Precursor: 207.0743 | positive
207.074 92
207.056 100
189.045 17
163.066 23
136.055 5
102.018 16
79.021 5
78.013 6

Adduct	[M+Na]+
Candidate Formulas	C8H12N2O3 (+1.6 ppm), C6H14F2N2S (+2.7 ppm), C5H13FN2O4 (-4.6 ppm)
Formula	C8H12N2O3
Precursor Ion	C8H12N2NaO3+
Fragments	102.018 C3H4NO3+
Groups	carboxylic acid, urea
Smiles	O=C(O)CN1CCN(C2CC2)C1=O
Instrument	Orbitrap ID-X
Collision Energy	20% (normalized)
